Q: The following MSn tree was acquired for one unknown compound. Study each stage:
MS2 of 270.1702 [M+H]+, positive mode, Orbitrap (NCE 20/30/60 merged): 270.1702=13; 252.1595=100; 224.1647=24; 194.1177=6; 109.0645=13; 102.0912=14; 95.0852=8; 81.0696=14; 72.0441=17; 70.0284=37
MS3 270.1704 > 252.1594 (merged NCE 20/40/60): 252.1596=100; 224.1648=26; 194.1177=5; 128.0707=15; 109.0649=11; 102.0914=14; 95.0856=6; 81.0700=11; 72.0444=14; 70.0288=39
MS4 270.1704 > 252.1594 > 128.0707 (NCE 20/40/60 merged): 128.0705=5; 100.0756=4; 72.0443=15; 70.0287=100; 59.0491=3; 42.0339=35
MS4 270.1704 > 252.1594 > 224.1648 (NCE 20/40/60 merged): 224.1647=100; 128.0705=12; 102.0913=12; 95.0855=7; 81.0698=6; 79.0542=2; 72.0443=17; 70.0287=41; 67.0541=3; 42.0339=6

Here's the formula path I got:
C14H24NO4+ -(H2O)-> C14H22NO3+ -(C8H12O)-> C6H10NO2+
C14H24NO4+ -(H2O)-> C14H22NO3+ -(CO)-> C13H22NO2+
formula: C14H23NO4
smiles: C1OCCN(C(=O)CC2(CC(=O)O)CCCC2)C1C
